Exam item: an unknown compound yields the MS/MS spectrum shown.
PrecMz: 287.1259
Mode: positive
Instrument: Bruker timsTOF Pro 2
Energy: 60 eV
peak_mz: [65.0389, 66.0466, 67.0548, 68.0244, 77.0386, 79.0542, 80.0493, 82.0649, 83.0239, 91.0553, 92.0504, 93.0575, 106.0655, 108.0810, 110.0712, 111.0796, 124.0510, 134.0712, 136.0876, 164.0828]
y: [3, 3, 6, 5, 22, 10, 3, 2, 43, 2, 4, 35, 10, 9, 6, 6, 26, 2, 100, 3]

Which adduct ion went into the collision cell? [M+H]+. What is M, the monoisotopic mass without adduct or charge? 286.1178. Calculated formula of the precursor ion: C13H15N6O2+. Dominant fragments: 136.0876 C7H10N3+, 124.0510 C5H6N3O+, 110.0712 C5H8N3+, 83.0239 C3H3N2O+, 68.0244 C2H2N3+. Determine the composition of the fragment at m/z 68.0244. C2H2N3+. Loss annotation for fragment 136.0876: C6H5N3O2. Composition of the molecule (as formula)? C13H14N6O2. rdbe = 10. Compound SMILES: Cc1nc(-c2noc(C3CCc4nnn(C)c4C3)n2)co1.
